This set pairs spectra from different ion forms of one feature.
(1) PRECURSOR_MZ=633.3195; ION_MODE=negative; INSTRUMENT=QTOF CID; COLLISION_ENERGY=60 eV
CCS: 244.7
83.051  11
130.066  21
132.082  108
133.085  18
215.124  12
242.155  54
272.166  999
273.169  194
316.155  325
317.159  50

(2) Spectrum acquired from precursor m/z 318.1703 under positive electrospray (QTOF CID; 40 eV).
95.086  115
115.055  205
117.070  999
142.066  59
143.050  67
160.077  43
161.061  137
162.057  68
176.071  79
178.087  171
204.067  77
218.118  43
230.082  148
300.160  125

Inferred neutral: 317.1634 from 633.3195 as [2M-H]-, 317.1630 from 318.1703 as [M+H]+
Formula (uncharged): C18H23NO4
Major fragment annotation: from the [M+H]+ precursor, 230.082 C13H12NO3+; 178.087 C10H12NO2+; 161.061 C10H9O2+; 117.070 C9H9+; 115.055 C9H7+
Putative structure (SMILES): CCC1OCCCC1C(=O)N1CCc2c(cccc2C(=O)O)C1
